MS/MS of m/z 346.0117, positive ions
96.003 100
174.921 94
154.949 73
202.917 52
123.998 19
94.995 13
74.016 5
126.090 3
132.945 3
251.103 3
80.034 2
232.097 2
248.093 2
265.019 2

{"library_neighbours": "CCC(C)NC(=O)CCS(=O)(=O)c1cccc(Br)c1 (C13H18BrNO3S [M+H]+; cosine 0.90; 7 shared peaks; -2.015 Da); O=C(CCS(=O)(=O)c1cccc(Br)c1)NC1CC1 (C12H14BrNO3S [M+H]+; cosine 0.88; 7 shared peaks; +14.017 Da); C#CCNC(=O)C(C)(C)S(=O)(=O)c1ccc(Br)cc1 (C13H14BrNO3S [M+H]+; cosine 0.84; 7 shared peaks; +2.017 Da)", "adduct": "[M+H]+", "formula": "C13H16BrNO3S", "precursor_ion": "C13H17BrNO3S+", "smiles": "O=C(CCS(=O)(=O)c1cccc(Br)c1)NC1CCC1", "name": "3-(3-bromobenzenesulfonyl)-N-cyclobutylpropanamide", "instrument": "Bruker timsTOF Pro 2", "collision_energy": "60 eV", "ccs": "173.9"}
